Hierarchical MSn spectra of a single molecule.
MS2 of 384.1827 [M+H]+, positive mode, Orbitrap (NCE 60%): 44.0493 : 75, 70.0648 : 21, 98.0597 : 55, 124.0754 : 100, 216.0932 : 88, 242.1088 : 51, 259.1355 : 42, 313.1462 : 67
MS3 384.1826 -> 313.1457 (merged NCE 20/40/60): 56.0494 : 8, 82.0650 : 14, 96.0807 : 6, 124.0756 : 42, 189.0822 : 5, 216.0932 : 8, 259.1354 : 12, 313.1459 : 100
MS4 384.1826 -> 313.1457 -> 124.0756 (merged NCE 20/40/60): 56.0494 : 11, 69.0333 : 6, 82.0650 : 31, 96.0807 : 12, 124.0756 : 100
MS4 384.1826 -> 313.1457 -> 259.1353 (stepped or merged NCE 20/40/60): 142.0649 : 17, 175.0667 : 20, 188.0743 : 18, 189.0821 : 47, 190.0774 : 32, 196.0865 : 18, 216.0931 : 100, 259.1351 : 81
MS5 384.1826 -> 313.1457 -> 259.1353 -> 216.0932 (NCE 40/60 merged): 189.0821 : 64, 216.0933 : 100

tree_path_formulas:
C20H23FN5O2+ -(C3H5NO)-> C17H18FN4O+ -(C10H8FN3)-> C7H10NO+
C20H23FN5O2+ -(C3H5NO)-> C17H18FN4O+ -(C3H2O)-> C14H16FN4+ -(C2H5N)-> C12H11FN3+
FORMULA: C20H22FN5O2
SMILES: C1C(C(=O)N2CCN(c3ncnc(-c4ccccc4)c3F)CC2)CC(=O)N1C
